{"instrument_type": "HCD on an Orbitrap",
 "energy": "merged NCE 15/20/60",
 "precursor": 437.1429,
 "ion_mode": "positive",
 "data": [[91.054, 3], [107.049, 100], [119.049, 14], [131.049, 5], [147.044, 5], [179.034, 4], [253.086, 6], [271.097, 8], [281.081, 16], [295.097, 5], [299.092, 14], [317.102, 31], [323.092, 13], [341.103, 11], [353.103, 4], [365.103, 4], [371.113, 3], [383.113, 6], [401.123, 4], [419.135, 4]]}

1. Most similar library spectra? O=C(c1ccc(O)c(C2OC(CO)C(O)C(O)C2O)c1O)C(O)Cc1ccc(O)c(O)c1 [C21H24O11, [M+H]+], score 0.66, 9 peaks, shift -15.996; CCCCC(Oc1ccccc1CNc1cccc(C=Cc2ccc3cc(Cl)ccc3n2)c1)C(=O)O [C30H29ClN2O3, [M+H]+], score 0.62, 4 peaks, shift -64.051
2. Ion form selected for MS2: [M+H]+
3. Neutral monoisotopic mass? 436.1369
4. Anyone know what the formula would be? C21H24O10
5. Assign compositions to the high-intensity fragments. 341.103 C19H17O6+; 323.092 C19H15O5+; 317.102 C17H17O6+; 299.092 C17H15O5+; 281.081 C17H13O4+; 271.097 C16H15O4+; 119.049 C8H7O+; 107.049 C7H7O+
6. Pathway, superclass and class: Shikimates and Phenylpropanoids > Flavonoids
7. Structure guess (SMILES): O=C(c1ccc(O)c(C2OC(CO)C(O)C(O)C2O)c1O)C(O)Cc1ccc(O)cc1
8. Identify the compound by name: Coatlin A
9. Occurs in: Pterocarpus marsupium, Crotalaria trichotoma
